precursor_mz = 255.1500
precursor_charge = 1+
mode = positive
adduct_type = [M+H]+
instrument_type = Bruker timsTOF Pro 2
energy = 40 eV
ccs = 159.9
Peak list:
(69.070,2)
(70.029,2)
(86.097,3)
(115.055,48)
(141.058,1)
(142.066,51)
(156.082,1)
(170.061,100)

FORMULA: C16H18N2O
SMILES: CCC1CN(C(=O)c2c[nH]cc2-c2ccccc2)C1
